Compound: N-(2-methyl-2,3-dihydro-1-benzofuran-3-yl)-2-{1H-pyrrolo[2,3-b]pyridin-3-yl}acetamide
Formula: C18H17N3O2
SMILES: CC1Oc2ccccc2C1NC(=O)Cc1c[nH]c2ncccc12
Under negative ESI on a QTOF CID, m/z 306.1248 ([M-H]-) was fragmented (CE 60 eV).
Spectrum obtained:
93.0347 100 <C6H5O->, 106.0424 48, 107.0505 76 <C7H7O->, 117.0459 16 <C7H5N2->, 118.0303 8 <C7H4NO->, 119.0504 4 <C8H7O->, 121.0658 13 <C8H9O->, 129.0460 75 <C8H5N2->, 131.0616 24 <C8H7N2->, 133.0655 3 <C9H9O->, 157.0769 3, 233.0704 3
CCS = 173.7
